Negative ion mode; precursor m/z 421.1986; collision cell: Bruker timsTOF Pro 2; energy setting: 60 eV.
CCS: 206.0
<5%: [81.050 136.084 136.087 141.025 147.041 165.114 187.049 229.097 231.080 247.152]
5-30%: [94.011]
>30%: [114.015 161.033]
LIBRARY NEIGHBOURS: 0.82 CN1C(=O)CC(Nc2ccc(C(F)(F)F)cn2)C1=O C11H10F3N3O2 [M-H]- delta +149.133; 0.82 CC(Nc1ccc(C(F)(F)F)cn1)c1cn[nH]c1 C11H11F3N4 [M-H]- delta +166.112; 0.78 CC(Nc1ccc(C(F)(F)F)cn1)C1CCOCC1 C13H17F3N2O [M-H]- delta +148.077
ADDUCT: [M-H]-
CANDIDATE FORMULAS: C14H33ClF2N6O2S (+3.9 ppm), C20H25F3N6O (+4.0 ppm), C14H27FN8O6 (+5.0 ppm), C20H33F2O5P (+5.9 ppm); 119 CHNOPSFCl formulas within 10 ppm
FORMULA: C20H25F3N6O
FRAGMENTS: 229.097 C11H12F3N2-, 165.114 C8H13N4-, 161.033 C6H4F3N2-
RDBE: 10
SMILES: C(=O)(NCc1nnc2n1CCCCC2)C1CCN(c2ccc(C(F)(F)F)cn2)CC1
